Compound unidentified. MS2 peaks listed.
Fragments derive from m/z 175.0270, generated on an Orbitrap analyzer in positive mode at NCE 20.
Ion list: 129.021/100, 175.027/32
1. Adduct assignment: [M+H]+
2. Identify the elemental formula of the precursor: C6H8ClN2O2+
3. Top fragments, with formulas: 129.021 C5H6ClN2+
4. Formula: C6H7ClN2O2
5. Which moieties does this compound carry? carboxylic acid, pyrazole, aryl chloride
6. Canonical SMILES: Cc1c(Cl)cnn1CC(=O)O
